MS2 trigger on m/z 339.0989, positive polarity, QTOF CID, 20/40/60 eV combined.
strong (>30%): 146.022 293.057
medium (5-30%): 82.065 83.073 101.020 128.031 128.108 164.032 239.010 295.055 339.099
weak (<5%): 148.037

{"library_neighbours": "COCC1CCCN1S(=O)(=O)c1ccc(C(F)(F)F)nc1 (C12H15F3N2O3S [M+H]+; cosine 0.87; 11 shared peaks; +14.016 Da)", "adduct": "[M+H]+", "neutral_mass": "338.0912", "formula": "C13H17F3N2O3S", "smiles": "CCOC1CCCN(S(=O)(=O)c2ccc(C(F)(F)F)nc2)C1"}
